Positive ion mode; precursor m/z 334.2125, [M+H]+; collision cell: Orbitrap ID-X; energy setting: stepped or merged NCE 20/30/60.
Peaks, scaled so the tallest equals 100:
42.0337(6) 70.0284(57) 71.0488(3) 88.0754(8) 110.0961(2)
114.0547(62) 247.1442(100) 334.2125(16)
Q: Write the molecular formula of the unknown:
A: C18H27N3O3
Q: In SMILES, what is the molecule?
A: Cc1cccc(C(CNC(=O)N2CCOCC2)N2CCOCC2)c1
